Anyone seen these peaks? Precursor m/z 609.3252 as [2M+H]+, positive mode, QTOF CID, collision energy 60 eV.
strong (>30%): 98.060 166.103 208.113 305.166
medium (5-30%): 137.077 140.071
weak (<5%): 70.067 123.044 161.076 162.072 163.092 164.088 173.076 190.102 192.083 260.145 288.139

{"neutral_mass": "304.1587", "formula": "C17H21FN2O2", "precursor_ion": "C34H43F2N4O4+", "smiles": "Cc1cc(F)cc2c1CN(C(=O)CC1CCCC(=O)N1)CC2"}
